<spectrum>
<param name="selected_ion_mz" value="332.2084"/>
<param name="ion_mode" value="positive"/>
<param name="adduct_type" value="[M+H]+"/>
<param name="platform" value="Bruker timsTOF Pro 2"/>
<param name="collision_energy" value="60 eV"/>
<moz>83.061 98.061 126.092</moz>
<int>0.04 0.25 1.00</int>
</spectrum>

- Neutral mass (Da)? 331.2008
- Candidate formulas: C17H25N5O2 (+0.9 ppm), C14H29ClF3N3 (+2.8 ppm), C16H30ClN3O2 (-4.6 ppm), C11H27F2N5O4 (-6.0 ppm), C15H24F3N5 (+8.3 ppm); 16 CHNOPSFCl formulas within 10 ppm
- Provide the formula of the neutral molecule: C17H25N5O2
- Ion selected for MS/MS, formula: C17H26N5O2+
- Annotate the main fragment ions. 126.092 C7H12NO+, 98.061 C5H8NO+, 83.061 C4H7N2+
- In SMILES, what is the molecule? CCN1CCOC(CNC(=O)Cc2ccc[nH]2)C1c1nccn1C
